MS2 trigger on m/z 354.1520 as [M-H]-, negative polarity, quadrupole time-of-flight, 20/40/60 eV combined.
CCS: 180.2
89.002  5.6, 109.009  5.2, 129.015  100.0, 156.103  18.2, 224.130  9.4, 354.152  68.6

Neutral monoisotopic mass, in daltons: 355.1595. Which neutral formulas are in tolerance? C12H25N3O9 (+0.6 ppm), C18H23F2NO4 (-0.7 ppm), C19H24F3NS (+3.2 ppm), C21H25NO2S (-3.7 ppm), C9H22F5N7S (+4.3 ppm); 52 CHNOPSFCl formulas within 10 ppm. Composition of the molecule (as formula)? C18H23F2NO4. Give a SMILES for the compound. O=C(O)CCC1CCCN(C(=O)CCCOc2ccc(F)cc2F)C1. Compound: 3-{1-[4-(2,4-difluorophenoxy)butanoyl]piperidin-3-yl}propanoic acid.
